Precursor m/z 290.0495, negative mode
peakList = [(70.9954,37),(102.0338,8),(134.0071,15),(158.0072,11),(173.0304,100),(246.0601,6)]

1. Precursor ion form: [M-H]-
2. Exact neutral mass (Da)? 291.0565
3. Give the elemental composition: C14H13NO4S
4. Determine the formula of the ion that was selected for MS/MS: C14H12NO4S-
5. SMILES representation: CCOC(=O)c1sc(-c2cccc(C(=O)O)c2)nc1C
6. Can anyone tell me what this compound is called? 3-[5-(ethoxycarbonyl)-4-methyl-1,3-thiazol-2-yl]benzoic acid
7. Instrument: Bruker timsTOF Pro 2
8. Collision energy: 40 eV
9. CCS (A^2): 187.2
